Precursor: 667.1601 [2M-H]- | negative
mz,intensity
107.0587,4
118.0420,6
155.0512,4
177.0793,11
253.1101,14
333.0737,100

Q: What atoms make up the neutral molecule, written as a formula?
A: C15H15ClN4O3
Q: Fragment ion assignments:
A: 253.1101 C14H13N4O-
Q: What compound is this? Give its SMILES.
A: Cc1nc(C(=O)N(CC(=O)O)C2CC2)nn1-c1ccccc1Cl
Q: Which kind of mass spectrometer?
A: Bruker timsTOF Pro 2
Q: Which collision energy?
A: 60 eV
Q: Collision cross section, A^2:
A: 242.0
